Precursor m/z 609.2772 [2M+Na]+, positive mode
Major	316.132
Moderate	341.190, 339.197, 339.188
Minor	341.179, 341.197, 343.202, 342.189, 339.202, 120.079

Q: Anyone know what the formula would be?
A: C16H20FNO3
Q: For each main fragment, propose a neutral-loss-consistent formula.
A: 316.132 C16H20FNNaO3+
Q: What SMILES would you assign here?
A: O=C(COc1cccc(F)c1)N1CCC2(CCOCC2)C1
Q: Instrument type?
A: Bruker timsTOF Pro 2
Q: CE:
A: 40 eV
Q: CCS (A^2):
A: 251.3
